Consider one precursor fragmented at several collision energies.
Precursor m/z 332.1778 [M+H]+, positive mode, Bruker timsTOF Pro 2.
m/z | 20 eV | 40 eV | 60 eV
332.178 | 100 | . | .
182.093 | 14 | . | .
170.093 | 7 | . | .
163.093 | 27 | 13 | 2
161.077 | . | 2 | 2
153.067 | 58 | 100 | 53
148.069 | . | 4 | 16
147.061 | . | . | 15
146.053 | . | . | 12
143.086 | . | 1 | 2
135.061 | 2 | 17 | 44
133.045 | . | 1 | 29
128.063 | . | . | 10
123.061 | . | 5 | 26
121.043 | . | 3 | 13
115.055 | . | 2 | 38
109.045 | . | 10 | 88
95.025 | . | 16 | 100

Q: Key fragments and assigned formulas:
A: 182.093 C8H12N3O2+, 163.093 C11H12F+, 153.067 C7H9N2O2+, 148.069 C10H9F+, 147.061 C10H8F+, 146.053 C10H7F+, 135.061 C9H8F+, 133.045 C9H6F+
Q: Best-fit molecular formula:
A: C18H22FN3O2
Q: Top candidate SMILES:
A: COCCn1ccc(C(=O)N2CC(C)CC2c2ccccc2F)n1
